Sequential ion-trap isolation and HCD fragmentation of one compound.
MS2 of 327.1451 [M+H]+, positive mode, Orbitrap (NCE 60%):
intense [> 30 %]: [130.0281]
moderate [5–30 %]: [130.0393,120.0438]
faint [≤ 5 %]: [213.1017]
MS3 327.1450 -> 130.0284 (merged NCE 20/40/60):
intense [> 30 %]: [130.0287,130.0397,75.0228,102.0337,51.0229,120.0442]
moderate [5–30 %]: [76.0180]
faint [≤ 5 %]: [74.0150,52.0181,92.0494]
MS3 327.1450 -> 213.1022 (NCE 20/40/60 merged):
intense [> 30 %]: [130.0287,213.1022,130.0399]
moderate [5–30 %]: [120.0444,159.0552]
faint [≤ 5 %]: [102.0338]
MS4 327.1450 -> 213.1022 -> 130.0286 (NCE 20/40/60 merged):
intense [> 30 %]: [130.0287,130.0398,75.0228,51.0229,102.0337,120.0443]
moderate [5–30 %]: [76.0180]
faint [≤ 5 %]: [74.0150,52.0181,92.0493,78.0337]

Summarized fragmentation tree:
C17H19N4O3+ -(C9H15N3O2)-> C8H4NO+
C17H19N4O3+ -(C4H6N2O2)-> C13H13N2O+ -(C5H9N)-> C8H4NO+
Question: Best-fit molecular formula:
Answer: C17H18N4O3
Question: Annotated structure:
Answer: Cc1noc(COC2CCCN(C(=O)c3ccc(C#N)cc3)C2)n1
Question: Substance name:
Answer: 4-{3-[(3-METHYL-1,2,4-OXADIAZOL-5-YL)METHOXY]PIPERIDINE-1-CARBONYL}BENZONITRILE
